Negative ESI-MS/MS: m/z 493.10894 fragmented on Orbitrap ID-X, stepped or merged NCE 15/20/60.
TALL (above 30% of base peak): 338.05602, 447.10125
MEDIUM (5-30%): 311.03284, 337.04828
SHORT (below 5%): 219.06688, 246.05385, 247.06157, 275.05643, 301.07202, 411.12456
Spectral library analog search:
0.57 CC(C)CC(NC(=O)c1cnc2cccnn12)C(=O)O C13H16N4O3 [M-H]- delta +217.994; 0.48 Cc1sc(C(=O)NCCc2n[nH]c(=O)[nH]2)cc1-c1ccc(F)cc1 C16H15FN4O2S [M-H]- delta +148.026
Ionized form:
[M+HCOO]-
What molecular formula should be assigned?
C24H18ClFN4O2
Molecular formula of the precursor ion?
C25H19ClFN4O4-
Write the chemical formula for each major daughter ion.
447.10125 C24H17ClFN4O2-; 337.04828 C17H10ClN4O2-; 311.03284 C15H8ClN4O2-
Can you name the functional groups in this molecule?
amide; aniline nitrogen; benzene ring; pyrimidine; aryl fluoride; aryl chloride
Name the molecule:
Allitinib
Resolved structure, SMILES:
C(Oc1ccc(Nc2ncnc3ccc(NC(=O)C=C)cc23)cc1Cl)c1cccc(F)c1
